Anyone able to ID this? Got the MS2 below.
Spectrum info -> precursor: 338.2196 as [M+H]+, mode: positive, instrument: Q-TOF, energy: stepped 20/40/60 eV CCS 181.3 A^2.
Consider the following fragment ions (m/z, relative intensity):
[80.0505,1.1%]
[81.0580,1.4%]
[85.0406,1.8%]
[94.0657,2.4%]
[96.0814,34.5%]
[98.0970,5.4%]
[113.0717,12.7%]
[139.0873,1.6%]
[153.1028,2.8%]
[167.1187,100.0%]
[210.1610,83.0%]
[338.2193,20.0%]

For [M+H]+ the neutral molecule weighs 338.2196 - 1.0073 = 337.2123.
Accurate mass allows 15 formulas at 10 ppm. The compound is C16H27N5O3 (+2.8 ppm, 6 rings plus double bonds).
Explained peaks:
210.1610 C11H20N3O+, loss of C5H8N2O2
167.1187 C9H15N2O+, loss of C7H13N3O2
113.0717 C5H9N2O+, loss of C11H19N3O2
98.0970 C6H12N+, loss of C10H16N4O3
96.0814 C6H10N+, loss of C10H18N4O3
These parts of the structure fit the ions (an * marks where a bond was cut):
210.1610 *CN1CCC(N2CCN(CC)C2=O)CC1
113.0717 *N1CCN(CC)C1=O
98.0970 *CN1CCC(*)CC1
96.0814 *CN1CCC(*)CC1
Solution: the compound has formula C16H27N5O3 and SMILES CCN1CCN(C2CCN(Cc3nc(CCOC)no3)CC2)C1=O.
